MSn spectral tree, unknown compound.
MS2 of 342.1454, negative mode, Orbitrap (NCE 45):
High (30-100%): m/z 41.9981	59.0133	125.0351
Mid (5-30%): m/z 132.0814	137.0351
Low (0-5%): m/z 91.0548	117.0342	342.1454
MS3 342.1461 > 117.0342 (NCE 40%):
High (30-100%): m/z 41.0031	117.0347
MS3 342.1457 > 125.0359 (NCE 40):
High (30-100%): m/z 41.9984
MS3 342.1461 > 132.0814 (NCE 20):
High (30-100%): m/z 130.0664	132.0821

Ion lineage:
C18H20N3O4- -(C10H15N3O3)-> C8H5O-
C18H20N3O4- -(C13H15NO2)-> C5H5N2O2-
C18H20N3O4- -(C9H10N2O4)-> C9H10N-
What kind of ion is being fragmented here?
[M-H]-
Empirical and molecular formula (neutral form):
C18H21N3O4
Canonical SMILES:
Cc1[nH]c(=O)[nH]c(=O)c1CCC(=O)N1CCOCC1c1ccccc1
